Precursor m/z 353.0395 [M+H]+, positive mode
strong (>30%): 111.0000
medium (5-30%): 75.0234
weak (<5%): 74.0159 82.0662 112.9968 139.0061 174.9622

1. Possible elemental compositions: C14H12ClF3O5 (-0.9 ppm), C12H17ClN2O4S2 (+1.1 ppm), C11H22Cl2O4S2 (-4.1 ppm), C14H9FN2O8 (-5.9 ppm), C10H14ClFN6OS2 (-5.9 ppm); 155 CHNOPSFCl formulas within 10 ppm
2. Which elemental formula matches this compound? C12H17ClN2O4S2
3. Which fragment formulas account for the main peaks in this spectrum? 111.0000 C6H4Cl+, 75.0234 C6H3+
4. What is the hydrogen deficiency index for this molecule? 5
5. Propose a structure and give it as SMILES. CS(=O)(=O)NC1CCCN(S(=O)(=O)c2cccc(Cl)c2)C1
6. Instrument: Bruker timsTOF Pro 2
7. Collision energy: 60 eV
8. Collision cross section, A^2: 180.5
